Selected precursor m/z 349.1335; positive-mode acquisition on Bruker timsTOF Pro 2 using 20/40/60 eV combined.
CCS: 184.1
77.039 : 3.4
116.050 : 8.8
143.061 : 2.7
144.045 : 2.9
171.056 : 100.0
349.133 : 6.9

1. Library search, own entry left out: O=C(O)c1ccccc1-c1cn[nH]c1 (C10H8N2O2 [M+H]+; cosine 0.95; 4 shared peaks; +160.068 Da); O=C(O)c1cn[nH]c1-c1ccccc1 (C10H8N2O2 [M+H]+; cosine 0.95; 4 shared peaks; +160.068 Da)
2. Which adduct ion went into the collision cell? [M+H]+
3. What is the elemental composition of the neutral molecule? C16H20N4O3S
4. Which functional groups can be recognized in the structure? amide, sulfonamide, benzene ring, piperidine, pyrazole
5. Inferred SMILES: CS(=O)(=O)NC1CCN(C(=O)c2cnn(-c3ccccc3)c2)CC1
6. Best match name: N-[1-(1-phenyl-1H-pyrazole-4-carbonyl)piperidin-4-yl]methanesulfonamide
